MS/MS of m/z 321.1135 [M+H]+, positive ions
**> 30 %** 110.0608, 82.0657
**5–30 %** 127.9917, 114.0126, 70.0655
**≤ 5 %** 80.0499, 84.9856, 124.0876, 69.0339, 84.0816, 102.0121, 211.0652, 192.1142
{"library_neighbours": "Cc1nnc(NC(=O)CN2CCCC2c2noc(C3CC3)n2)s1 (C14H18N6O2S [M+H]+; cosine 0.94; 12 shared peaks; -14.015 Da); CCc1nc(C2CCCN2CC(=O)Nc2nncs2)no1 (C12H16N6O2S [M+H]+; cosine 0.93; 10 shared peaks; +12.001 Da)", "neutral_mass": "320.1055", "candidate_formulas": "C13H16N6O2S (+2.1 ppm), C12H21ClN4O2S (-3.6 ppm), C9H22ClFN4O3S (-7.2 ppm), C21H17FS (+8.5 ppm), C9H18F2N2O8 (+9.7 ppm); 68 CHNOPSFCl formulas within 10 ppm", "formula": "C13H16N6O2S", "fragments": "127.9917 C3H2N3OS+, 110.0608 C6H8NO+, 82.0657 C5H8N+", "diagnostic_ions": "70.0655 = pyrrolinium (proline/pyrrolidine immonium)", "name": "2-[2-(5-cyclopropyl-1,2,4-oxadiazol-3-yl)pyrrolidin-1-yl]-N-(1,3,4-thiadiazol-2-yl)acetamide", "smiles": "O=C(CN1CCCC1c1noc(C2CC2)n1)Nc1nncs1", "instrument": "Bruker timsTOF Pro 2", "collision_energy": "60 eV", "ccs": "174.6"}
